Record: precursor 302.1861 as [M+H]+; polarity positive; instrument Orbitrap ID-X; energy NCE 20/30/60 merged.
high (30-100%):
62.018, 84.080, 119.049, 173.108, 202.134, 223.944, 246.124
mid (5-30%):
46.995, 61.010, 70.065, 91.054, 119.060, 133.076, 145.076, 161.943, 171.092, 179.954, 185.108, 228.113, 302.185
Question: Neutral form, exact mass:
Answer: 301.1790
Question: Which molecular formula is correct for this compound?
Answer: C17H23N3O2
Question: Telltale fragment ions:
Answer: 70.065 = pyrrolinium (proline/pyrrolidine immonium)
Question: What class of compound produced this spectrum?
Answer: Toluenes
Question: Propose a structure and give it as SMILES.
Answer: Cc1ccc(C(=O)N2CCN(C(=O)CN3CCCC3)C2)cc1
